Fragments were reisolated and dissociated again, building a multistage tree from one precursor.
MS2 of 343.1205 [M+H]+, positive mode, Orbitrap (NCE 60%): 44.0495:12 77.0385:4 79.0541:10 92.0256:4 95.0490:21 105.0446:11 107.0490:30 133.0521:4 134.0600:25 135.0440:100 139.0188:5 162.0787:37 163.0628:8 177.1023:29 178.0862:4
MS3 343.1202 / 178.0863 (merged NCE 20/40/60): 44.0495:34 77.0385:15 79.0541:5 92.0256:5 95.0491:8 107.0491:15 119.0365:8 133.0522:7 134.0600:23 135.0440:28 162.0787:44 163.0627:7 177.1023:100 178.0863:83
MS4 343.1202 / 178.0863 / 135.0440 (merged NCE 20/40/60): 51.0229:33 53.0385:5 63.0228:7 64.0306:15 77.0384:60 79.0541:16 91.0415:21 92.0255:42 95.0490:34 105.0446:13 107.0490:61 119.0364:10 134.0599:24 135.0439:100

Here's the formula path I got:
C17H16FN4O3+, minus C7H4FN3O gives C10H12NO2+, minus C2H5N gives C8H7O2+
- Best-fit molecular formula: C17H15FN4O3
- Inferred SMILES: COc1ccccc1C(=O)NCCn1nnc2ccc(F)cc2c1=O
